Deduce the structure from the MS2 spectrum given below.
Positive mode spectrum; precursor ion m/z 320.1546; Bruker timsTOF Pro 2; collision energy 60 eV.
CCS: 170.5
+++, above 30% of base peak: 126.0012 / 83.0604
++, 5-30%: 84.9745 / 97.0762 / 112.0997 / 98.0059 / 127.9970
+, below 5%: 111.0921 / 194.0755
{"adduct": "[M+H]+", "formula": "C15H21N5OS", "groups": "amide, tertiary amine, piperazine, imidazole", "smiles": "CCN1CCN(C(=O)c2csnc2C)CC1c1nccn1C"}
